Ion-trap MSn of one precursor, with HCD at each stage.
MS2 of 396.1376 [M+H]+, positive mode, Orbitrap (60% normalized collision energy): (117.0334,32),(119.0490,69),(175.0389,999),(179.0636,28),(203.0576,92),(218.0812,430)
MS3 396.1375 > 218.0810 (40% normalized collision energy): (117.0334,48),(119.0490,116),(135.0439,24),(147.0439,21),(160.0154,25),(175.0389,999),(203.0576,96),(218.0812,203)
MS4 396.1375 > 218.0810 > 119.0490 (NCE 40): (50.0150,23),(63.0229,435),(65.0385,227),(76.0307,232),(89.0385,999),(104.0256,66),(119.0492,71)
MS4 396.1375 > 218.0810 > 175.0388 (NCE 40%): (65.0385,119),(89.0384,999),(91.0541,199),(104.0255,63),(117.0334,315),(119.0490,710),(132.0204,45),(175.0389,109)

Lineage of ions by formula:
C21H22N3O3S+ -(C9H10N2S)-> C12H12NO3+ -(C4H5NO2)-> C8H7O+
C21H22N3O3S+ -(C9H10N2S)-> C12H12NO3+ -(C2H5N)-> C10H7O3+
Identify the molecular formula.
C21H21N3O3S
Structural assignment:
COc1cccc2cc(C(=O)NCCn3nc(C)c(-c4ccsc4)c3C)oc12
